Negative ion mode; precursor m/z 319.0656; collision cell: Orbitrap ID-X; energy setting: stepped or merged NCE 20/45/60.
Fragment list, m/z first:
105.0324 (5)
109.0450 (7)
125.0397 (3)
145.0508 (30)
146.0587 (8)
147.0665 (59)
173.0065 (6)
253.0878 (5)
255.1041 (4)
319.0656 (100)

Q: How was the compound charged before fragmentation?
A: [M-H]-
Q: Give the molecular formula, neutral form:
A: C14H13FN4O2S
Q: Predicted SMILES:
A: Cc1nc2c(NS(=O)(=O)c3ccc(F)c(C)c3)cccn2n1
Q: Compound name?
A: 4-FLUORO-3-METHYL-N-{2-METHYL-[1,2,4]TRIAZOLO[1,5-A]PYRIDIN-8-YL}BENZENE-1-SULFONAMIDE
